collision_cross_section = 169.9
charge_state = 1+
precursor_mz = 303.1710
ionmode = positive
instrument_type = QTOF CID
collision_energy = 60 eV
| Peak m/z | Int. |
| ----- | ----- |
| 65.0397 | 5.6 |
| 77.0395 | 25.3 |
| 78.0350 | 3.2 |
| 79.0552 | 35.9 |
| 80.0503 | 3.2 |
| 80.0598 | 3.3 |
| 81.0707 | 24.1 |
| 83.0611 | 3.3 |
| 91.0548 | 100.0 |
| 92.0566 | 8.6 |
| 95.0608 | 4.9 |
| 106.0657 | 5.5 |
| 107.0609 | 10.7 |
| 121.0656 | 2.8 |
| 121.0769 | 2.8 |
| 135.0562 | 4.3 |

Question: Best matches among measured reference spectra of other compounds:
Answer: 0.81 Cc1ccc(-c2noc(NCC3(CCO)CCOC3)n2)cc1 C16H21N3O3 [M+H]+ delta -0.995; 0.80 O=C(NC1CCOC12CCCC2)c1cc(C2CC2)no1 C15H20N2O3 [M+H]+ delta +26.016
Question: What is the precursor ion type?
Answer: [M+H]+
Question: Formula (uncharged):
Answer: C17H22N2O3
Question: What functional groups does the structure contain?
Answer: methoxy; benzene ring
Question: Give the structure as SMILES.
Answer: COCC1(c2noc(COc3ccccc3C)n2)CCCC1
